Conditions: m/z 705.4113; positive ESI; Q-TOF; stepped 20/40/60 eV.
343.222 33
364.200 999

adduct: [2M+Na]+
formula: C20H27N3O2
fragments: 364.200 C20H27N3NaO2+
